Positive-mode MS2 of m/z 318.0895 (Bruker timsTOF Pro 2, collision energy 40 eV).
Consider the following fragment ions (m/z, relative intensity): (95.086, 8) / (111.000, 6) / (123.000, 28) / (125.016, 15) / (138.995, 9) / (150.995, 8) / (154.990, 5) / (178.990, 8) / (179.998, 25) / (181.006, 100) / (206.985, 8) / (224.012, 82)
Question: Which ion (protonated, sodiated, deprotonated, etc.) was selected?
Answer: [M+H]+
Question: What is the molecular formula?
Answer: C17H16ClNO3
Question: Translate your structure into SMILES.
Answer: O=C(NC(C1CC1)C1CC1)c1cc(=O)c2cc(Cl)ccc2o1
